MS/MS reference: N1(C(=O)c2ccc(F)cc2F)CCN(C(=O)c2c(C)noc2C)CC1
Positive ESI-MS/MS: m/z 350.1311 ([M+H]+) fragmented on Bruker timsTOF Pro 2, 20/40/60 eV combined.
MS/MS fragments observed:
82.0291 (327), 113.0203 (223), 124.0398 (999), 141.0151 (820), 227.0987 (21), 350.1309 (104)
CCS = 182.3
